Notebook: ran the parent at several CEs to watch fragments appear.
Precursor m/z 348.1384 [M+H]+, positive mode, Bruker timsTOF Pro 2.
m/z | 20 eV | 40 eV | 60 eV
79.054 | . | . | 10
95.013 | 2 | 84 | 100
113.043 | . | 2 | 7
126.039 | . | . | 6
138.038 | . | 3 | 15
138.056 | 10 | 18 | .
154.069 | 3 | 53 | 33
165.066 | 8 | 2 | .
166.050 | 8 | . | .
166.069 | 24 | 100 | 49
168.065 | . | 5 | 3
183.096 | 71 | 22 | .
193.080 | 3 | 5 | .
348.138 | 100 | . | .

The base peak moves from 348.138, C17H22N3O3S+, at the lowest energy to 95.013, C5H3O2+, at the highest.
Determine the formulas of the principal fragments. 183.096 C9H15N2S+, 166.069 C9H12NS+, 154.069 C8H12NS+, 138.056 C7H8NO2+, 138.038 C7H8NS+, 95.013 C5H3O2+. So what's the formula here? C17H21N3O3S. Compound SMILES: O=C(NC(C)C(=O)NCCc1nc2c(s1)CCCC2)c1ccoc1.
